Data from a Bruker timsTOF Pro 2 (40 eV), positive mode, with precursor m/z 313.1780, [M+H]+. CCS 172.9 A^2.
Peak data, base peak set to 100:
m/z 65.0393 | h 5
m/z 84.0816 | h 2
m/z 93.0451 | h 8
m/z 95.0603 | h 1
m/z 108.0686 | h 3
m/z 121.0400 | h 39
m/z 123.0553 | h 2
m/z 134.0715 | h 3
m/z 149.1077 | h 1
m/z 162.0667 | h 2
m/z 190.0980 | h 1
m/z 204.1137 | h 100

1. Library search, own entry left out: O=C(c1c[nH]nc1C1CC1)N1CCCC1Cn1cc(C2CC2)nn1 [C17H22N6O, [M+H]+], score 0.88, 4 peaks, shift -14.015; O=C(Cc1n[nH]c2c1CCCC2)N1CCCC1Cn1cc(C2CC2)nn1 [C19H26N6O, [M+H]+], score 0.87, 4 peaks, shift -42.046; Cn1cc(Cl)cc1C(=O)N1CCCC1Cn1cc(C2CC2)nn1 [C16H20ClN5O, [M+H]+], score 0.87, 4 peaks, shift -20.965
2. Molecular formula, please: C16H20N6O
3. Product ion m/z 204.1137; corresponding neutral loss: C5H7N3
4. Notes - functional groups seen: amide; pyrrolidine
5. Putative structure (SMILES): Cc1nnccc1C(=O)N1CCCC1Cn1cc(C2CC2)nn1
6. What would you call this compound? 4-[(2S)-2-[(4-cyclopropyl-1H-1,2,3-triazol-1-yl)methyl]pyrrolidine-1-carbonyl]-3-methylpyridazine
